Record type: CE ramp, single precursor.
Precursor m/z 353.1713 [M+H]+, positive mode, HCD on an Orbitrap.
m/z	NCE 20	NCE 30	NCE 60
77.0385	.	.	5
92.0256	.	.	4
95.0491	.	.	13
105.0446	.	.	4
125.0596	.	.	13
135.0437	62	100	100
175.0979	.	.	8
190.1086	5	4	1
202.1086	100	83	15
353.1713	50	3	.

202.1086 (C10H12N5+) is most intense at low collision energy but is overtaken by 135.0437 (C8H7O2+) at high collision energy.
FRAGMENTS: 202.1086 C10H12N5+; 135.0437 C8H7O2+; 95.0491 C6H7O+
FORMULA: C18H20N6O2
SMILES: CCc1nc(C2CN(C(=O)c3ccc(OC)cc3)Cc3cn[nH]c32)n[nH]1
